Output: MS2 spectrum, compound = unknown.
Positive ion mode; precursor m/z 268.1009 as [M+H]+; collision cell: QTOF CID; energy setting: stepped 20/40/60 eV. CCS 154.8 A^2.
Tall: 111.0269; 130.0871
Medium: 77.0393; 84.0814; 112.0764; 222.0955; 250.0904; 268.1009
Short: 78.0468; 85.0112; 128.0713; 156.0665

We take [M+H]+, so the intact neutral weighs 268.1009 - 1.0073 = 267.0936 Da.
Filtering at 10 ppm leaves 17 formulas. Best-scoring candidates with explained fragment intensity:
C10H18FNO4S -1.6 ppm, 97%
C13H17NO3S +2.7 ppm, 100%
C8H18ClN5OS +5.9 ppm, 73%
C7H18N5O2PS +6.5 ppm, 100%
C11H14FN5S -6.6 ppm, 63%
Result: C13H17NO3S (+2.7 ppm, RDBE 6). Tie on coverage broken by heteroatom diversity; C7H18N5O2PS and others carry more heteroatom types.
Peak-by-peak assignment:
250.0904 C13H16NO2S+, loss of water (H2O)
130.0871 C6H12NO2+, loss of C7H6OS
112.0764 C6H10NO+, loss of C7H8O2S
111.0269 C6H7S+, loss of C7H11NO3
84.0814 C5H10N+, loss of C8H8O3S; tetrahydropyridinium (piperidine type)
Compound: CC(C(=O)N1CCCC(C(=O)O)C1)c1cccs1; Formula: C13H17NO3S
